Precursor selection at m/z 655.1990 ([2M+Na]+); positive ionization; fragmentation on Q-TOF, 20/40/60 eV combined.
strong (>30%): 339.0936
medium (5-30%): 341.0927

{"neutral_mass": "316.1046", "formula": "C17H17FN2OS"}
